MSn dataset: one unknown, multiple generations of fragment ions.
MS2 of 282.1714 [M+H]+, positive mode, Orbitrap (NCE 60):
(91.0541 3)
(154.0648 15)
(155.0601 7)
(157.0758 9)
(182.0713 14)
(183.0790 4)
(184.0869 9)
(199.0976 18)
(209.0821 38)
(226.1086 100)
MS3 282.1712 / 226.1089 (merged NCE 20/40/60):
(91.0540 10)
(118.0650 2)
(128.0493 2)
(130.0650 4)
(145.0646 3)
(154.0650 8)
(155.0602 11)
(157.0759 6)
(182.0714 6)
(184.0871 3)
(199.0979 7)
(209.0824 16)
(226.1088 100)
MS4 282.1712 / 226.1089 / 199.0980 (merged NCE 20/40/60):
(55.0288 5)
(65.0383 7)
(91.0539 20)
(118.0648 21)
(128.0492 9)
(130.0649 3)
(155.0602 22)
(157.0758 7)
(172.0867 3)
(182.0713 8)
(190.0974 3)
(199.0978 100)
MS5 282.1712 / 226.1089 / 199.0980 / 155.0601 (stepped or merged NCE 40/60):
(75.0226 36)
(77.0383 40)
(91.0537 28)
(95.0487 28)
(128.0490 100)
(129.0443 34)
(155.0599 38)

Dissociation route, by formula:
C16H20N5+, minus C4H8 gives C12H12N5+, minus CHN gives C11H11N4+, minus CH4N2 gives C10H7N2+
{"formula": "C16H19N5", "class": "Azoles / Pyrazoles", "smiles": "Cc1ccc(-c2nn(C(C)(C)C)c3ncnc(N)c23)cc1"}
